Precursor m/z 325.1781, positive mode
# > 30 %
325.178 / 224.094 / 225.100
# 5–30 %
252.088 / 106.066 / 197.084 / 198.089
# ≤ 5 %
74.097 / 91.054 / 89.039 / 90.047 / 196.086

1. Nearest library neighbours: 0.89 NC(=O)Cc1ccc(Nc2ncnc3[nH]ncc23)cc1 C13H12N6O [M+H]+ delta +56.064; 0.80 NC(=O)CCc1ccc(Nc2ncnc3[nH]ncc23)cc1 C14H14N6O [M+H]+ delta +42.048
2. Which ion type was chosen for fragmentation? [M+H]+
3. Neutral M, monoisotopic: 324.1699
4. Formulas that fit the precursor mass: C17H20N6O (+3.0 ppm), C13H28N2O5S (-3.3 ppm), C19H26F2S (-4.6 ppm); 34 CHNOPSFCl formulas within 10 ppm
5. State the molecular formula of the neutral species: C17H20N6O
6. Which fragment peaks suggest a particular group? 91.054 = benzyl/tropylium
7. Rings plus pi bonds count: 11
8. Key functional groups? amide; aniline nitrogen; benzene ring; pyrazole; pyrimidine
9. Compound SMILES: CCN(CC)C(=O)Cc1ccc(Nc2ncnc3[nH]ncc23)cc1
10. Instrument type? Bruker timsTOF Pro 2
11. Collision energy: 20/40/60 eV combined
12. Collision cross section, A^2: 186.6
